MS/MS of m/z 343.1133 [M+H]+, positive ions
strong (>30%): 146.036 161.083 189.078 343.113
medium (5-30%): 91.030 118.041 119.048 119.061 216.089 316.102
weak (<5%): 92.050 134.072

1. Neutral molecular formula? C13H13F3N6O2
2. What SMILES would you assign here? CC(NC(=O)c1ccnc(-n2cncn2)c1)C(=O)NCC(F)(F)F
3. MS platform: Bruker timsTOF Pro 2
4. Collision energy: stepped 20/40/60 eV
5. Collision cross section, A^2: 187.9
